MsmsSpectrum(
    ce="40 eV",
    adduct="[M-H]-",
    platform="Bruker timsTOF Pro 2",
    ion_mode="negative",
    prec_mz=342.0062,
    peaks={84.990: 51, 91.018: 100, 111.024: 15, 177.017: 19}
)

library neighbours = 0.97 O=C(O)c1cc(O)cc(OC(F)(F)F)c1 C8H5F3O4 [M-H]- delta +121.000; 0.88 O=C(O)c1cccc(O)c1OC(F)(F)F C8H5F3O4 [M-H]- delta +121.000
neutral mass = 343.0138
formula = C11H9F4NO5S
precursor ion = C11H8F4NO5S-
groups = carboxylic acid, sulfonamide, benzene ring, trifluoromethyl, aryl fluoride
smiles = C1CN(S(=O)(=O)c2c(F)cccc2OC(F)(F)F)C1C(=O)O
